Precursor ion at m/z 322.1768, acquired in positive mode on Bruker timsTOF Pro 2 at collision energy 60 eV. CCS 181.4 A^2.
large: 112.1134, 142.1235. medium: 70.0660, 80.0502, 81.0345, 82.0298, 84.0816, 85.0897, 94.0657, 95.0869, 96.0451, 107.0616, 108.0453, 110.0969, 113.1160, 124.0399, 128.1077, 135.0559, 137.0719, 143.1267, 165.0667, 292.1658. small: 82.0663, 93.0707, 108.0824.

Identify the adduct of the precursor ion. [M+H]+
Suggest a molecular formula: C16H23N3O4
Resolved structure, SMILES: CC1CN(C(=O)Cn2cnc3c(c2=O)COCC3)CC(C)(C)O1
